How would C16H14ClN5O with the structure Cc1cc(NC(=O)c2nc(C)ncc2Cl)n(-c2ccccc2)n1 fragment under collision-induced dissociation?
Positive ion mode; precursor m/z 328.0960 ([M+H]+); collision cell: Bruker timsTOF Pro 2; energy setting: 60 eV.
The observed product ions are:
**tall** 77.0390 [C6H5+]; 104.0499; 116.0500; 117.0578; 129.0221 [C5H6ClN2+]; 131.0610; 132.0450; 159.0559; 200.0823 [C11H10N3O+]
**medium** 92.0499; 130.0637; 133.0763; 145.0766 [C9H9N2+]; 156.0687 [C10H8N2+]; 160.0527
